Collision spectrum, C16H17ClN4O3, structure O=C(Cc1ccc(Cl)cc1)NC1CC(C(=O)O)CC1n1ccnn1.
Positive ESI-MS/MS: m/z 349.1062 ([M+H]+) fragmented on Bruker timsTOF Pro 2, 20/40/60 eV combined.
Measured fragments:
- major, > 30 %: 128.0713 [C6H10NO2+]; 82.0657 [C5H8N+]; 349.1068 [C16H18ClN4O3+]; 125.0164 [C7H6Cl+]
- moderate, 5–30 %: 169.0972; 197.1035 [C8H13N4O2+]; 110.0603 [C6H8NO+]; 321.1006; 168.0900; 80.0503 [C5H6N+]; 234.0704 [C13H13ClNO+]
- minor, ≤ 5 %: 151.0870; 303.0911; 179.0920 [C8H11N4O+]; 152.0714 [C8H10NO2+]; 67.0424 [C4H5N+]; 81.0454 [C4H5N2+]
CCS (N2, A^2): 171.8
